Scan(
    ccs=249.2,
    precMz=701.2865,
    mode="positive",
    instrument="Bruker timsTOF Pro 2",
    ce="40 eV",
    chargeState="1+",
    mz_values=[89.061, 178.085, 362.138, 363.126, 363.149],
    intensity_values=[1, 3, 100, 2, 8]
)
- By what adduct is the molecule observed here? [2M+Na]+
- Composition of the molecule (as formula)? C17H22FNO5
- Proposed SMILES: COc1ccc(CC(=O)NCC(C(=O)O)C2CCOCC2)cc1F
- So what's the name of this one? 3-[2-(3-fluoro-4-methoxyphenyl)acetamido]-2-(oxan-4-yl)propanoic acid
